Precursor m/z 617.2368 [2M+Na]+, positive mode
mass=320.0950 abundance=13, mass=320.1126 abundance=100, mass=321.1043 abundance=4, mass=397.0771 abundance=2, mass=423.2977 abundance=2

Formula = C15H15N5O2
Fragments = 320.1126 C15H15N5NaO2+
Instrument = Bruker timsTOF Pro 2
Collision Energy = 40 eV
Ccs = 223.0
